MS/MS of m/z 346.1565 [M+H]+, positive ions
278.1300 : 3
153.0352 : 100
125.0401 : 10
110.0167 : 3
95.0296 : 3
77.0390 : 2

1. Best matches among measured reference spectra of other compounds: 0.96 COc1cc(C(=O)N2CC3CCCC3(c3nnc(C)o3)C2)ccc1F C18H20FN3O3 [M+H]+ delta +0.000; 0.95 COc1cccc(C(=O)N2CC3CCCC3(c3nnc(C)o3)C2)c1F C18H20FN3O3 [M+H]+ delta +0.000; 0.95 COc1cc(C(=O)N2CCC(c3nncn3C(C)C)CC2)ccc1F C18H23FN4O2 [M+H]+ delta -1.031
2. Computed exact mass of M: 345.1489
3. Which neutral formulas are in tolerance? C18H20FN3O3 (+1.0 ppm), C14H24F4NO2P (+3.3 ppm), C26H19N (-7.3 ppm), C14H16FN9O (+8.8 ppm); 56 CHNOPSFCl formulas within 10 ppm
4. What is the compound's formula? C18H20FN3O3
5. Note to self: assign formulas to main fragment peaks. 153.0352 C8H6FO2+, 125.0401 C7H6FO+, 95.0296 C6H4F+
6. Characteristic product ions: 77.0390 = phenyl
7. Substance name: 3-(5-cyclopropyl-1,2,4-oxadiazol-3-yl)-1-(2-fluoro-3-methoxybenzoyl)piperidine
8. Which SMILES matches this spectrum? o1nc(C2CCCN(C(=O)c3cccc(OC)c3F)C2)nc1C1CC1
9. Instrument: Bruker timsTOF Pro 2
10. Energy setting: 40 eV
11. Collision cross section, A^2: 178.0
